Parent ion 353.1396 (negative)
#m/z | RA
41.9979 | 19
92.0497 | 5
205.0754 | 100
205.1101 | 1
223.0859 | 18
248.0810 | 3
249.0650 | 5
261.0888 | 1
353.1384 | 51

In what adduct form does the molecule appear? [M-H]-. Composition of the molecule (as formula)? C22H18N4O. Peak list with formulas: 248.0810 C15H10N3O-, 205.0754 C14H9N2-, 92.0497 C6H6N-, 41.9979 CNO-. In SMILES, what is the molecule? O=C(NCCc1ccncc1)c1cc(-c2ccncc2)nc2ccccc12. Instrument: Orbitrap ID-X. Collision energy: 20% (normalized).
